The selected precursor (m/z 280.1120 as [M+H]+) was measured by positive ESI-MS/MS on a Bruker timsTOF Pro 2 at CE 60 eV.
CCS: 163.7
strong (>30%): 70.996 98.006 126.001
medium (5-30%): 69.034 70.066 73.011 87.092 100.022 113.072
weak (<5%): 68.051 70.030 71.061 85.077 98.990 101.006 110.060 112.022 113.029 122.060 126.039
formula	C13H17N3O2S
groups	amide; piperazine; thiazole
name	1-cyclopropanecarbonyl-4-(4-methyl-1,3-thiazole-5-carbonyl)piperazine
smiles	Cc1ncsc1C(=O)N1CCN(C(=O)C2CC2)CC1
